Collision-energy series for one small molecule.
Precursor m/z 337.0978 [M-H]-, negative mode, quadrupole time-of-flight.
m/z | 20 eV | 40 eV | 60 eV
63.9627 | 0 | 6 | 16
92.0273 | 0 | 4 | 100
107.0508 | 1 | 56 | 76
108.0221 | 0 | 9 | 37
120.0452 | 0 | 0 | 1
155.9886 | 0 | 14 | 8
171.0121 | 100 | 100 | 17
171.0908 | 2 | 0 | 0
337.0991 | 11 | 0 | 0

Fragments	171.0121 C7H7O3S-; 107.0508 C7H7O-; 63.9627 O2S-
Formula	C14H18N4O4S
Smiles	COc1ccc(S(=O)(=O)Nc2c(C(C)C)n[nH]c2C(N)=O)cc1
